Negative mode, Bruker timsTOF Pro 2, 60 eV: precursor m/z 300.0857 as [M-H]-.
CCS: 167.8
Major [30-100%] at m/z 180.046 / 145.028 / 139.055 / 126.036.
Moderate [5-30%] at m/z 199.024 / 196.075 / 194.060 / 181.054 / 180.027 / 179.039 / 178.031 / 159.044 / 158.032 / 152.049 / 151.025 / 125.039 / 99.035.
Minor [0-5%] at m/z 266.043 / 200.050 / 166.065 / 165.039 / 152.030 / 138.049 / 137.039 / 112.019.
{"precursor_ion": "C14H13F3NO3-", "fragments": "180.027 C9H4F2NO-, 159.044 C8H6F3-, 145.028 C7H4F3-", "formula": "C14H14F3NO3", "groups": "carboxylic acid, amide, benzene ring, trifluoromethyl", "smiles": "CN(Cc1cccc(C(F)(F)F)c1)C(=O)C1(C(=O)O)CC1"}
